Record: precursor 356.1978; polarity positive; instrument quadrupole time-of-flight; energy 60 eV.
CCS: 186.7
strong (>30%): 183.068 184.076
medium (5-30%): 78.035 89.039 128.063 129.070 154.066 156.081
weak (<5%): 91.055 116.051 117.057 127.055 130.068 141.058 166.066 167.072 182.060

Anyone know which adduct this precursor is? [M+H]+
Formulas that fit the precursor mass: C12H27ClFN7O2 (+1.8 ppm), C20H25N3O3 (+2.6 ppm), C17H26F5NO (-8.3 ppm); 42 CHNOPSFCl formulas within 10 ppm
Which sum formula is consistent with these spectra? C20H25N3O3
Fragmentation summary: 184.076 C12H10NO+; 183.068 C12H9NO+; 154.066 C11H8N+
In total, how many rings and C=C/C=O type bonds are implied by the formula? 10
Tentative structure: CN(C)C(=O)CC1CN(Cc2cccc(Oc3ccccn3)c2)CC1O
